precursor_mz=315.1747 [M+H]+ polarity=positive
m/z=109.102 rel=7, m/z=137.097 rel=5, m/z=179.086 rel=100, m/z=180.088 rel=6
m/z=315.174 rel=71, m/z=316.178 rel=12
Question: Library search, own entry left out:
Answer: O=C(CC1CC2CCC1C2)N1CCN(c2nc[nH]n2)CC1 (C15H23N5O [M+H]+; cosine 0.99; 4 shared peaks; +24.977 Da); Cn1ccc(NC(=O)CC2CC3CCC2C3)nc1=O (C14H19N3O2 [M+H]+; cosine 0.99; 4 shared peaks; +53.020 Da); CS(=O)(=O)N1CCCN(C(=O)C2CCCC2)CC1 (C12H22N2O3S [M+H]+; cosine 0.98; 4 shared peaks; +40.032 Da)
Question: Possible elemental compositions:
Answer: C12H27FN2O4S (-0.4 ppm), C23H22O (+1.1 ppm), C15H26N2O3S (+3.2 ppm), C10H27ClN6OS (+5.9 ppm), C12H22N6O4 (-9.0 ppm); 32 CHNOPSFCl formulas within 10 ppm
Question: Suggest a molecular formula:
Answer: C15H26N2O3S
Question: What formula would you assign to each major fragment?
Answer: 137.097 C9H13O+; 109.102 C8H13+
Question: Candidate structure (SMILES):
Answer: CS(=O)(=O)N1CCCN(C(=O)CC2CC3CCC2C3)CC1
Question: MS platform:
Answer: Bruker timsTOF Pro 2
Question: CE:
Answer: 20 eV
Question: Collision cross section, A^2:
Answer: 170.7
